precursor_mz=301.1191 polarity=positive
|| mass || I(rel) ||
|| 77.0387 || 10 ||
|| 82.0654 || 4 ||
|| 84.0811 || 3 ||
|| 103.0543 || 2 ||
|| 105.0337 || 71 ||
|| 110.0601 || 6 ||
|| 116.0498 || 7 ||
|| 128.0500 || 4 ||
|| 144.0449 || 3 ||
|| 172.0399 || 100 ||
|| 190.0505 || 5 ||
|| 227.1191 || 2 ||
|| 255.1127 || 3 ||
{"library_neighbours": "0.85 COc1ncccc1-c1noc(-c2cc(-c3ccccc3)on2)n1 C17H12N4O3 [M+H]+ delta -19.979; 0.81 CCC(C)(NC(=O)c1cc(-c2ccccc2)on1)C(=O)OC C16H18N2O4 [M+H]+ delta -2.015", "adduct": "[M+H]+", "neutral_mass": "300.1110", "candidate_formulas": "C16H16N2O4 (+2.7 ppm), C15H21ClO4 (-3.4 ppm), C12H22ClFO5 (-7.2 ppm); 41 CHNOPSFCl formulas within 10 ppm", "formula": "C16H16N2O4", "diagnostic_ions": "84.0811 = tetrahydropyridinium (piperidine type), 77.0387 = phenyl", "rdbe": "10", "smiles": "O=C(O)C1CCCCN1C(=O)c1cc(-c2ccccc2)on1", "instrument": "Bruker timsTOF Pro 2", "collision_energy": "40 eV", "ccs": "170.7"}
